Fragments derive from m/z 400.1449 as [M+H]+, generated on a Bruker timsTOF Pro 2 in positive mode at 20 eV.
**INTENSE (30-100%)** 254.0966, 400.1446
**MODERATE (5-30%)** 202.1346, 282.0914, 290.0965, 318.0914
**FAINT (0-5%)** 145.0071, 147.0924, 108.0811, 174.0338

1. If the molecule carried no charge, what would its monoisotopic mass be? 399.1365
2. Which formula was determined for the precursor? C19H22N5O3S+
3. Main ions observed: 318.0914 C15H16N3O3S+; 290.0965 C14H16N3O2S+; 147.0924 C9H11N2+; 145.0071 C4H5N2O2S+
4. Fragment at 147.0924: C9H11N2+
5. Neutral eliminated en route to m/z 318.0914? C4H6N2
6. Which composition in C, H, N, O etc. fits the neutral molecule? C19H21N5O3S
7. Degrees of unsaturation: 12
8. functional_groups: sulfonamide, benzene ring, pyrrolidine, pyrazole
9. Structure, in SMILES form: Cn1nccc1S(=O)(=O)N1CC2CCCC2(c2nc(-c3ccccc3)no2)C1
